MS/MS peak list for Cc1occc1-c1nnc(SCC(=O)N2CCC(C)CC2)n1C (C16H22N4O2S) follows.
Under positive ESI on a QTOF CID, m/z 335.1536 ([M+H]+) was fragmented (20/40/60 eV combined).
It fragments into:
236.0498 100 C10H10N3O2S+
208.0542 64 C9H10N3OS+
135.0555 57
107.0366 28
108.0446 15 C6H6NO+
106.0287 8
93.0449 4
Collision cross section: 256.8
